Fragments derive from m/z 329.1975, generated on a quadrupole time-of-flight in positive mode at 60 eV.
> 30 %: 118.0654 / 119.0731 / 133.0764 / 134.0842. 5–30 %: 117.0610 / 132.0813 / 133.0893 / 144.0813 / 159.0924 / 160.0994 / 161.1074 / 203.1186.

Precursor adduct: [M+H]+
Which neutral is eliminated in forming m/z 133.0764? C10H16N2O2
Which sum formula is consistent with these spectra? C18H24N4O2
RDB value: 9
Substructures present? amide; aniline nitrogen; benzene ring
Can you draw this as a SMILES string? CC(=O)N1CCc2cc(NC(C)c3nc(C(C)(C)C)no3)ccc21
Compound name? 1-(5-{[1-(3-tert-butyl-1,2,4-oxadiazol-5-yl)ethyl]amino}-2,3-dihydro-1H-indol-1-yl)ethan-1-one
